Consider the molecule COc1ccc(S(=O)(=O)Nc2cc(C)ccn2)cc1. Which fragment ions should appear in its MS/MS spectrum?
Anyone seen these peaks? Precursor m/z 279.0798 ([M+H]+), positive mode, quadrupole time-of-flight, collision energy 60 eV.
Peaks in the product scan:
63.0230:3 64.0309:3 77.0387:41 80.0495:100 81.0572:38 92.0257:43 93.0446:2 95.0495:5 107.0495:2 107.0602:2 108.0685:18 123.0445:4 144.0686:2 155.0614:2 169.0768:16 170.0843:22 198.0799:3
